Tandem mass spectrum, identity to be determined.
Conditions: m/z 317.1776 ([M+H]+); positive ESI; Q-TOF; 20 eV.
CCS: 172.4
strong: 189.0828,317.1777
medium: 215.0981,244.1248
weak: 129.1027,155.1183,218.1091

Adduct [M+H]+ -> M = 317.1776 - 1.0073 = 316.1703 Da
26 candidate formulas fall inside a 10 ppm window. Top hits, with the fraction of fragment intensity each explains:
C17H21FN4O +1.2 ppm, 100%
C9H25FN6O3S +3.3 ppm, 97%
C10H18F2N10 +6.1 ppm, 96%
C12H24N6O2S +6.9 ppm, 100%
Equal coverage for C17H21FN4O and C12H24N6O2S in the MS/MS; the formula we report is C17H21FN4O (+1.2 ppm, RDBE 9).
Peak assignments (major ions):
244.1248 C14H15FN3+, loss of C3H7NO
215.0981 C13H12FN2+, loss of C4H10N2O
189.0828 C11H10FN2+, loss of C6H12N2O
155.1183 C8H15N2O+, loss of C9H7FN2
Product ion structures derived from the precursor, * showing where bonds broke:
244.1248 *CN1CCN(c2ccc3ccc(F)cc3n2)CC1
215.0981 *CCN(CC*)c1ccc2ccc(F)cc2n1
155.1183 *CCN(CC*)CC(=O)NCC
Answer: C17H21FN4O, CCNC(=O)CN1CCN(c2ccc3ccc(F)cc3n2)CC1
